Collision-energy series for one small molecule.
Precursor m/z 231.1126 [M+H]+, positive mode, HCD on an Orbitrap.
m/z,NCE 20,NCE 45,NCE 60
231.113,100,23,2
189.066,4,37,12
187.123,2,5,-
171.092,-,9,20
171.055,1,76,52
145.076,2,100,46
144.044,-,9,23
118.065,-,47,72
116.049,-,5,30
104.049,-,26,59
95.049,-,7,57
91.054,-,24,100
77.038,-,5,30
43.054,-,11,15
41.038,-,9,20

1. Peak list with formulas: 189.066 C10H9N2O2+, 171.092 C11H11N2+, 171.055 C10H7N2O+, 145.076 C9H9N2+, 77.038 C6H5+, 43.054 C3H7+, 41.038 C3H5+
2. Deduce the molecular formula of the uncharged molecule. C13H14N2O2
3. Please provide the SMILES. c1cccc(-n2ncc(C(=O)O)c2C(C)C)c1
